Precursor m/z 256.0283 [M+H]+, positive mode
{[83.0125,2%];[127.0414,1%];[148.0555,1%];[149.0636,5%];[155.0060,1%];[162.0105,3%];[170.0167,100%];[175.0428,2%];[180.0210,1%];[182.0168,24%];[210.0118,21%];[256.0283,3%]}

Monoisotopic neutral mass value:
255.0211
Formula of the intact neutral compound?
C10H7ClFN3O2
Write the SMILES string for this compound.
c1cc(Cl)cc(F)c1-n1nnc(C(=O)O)c1C
MS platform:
Orbitrap ID-X
Collision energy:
30% (normalized)
